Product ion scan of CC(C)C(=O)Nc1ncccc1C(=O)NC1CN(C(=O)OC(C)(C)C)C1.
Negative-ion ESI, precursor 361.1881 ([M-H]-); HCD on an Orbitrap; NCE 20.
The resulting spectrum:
41.9979 508
187.0616 141
244.1076 142
287.1135 999
291.1451 99
361.1867 366
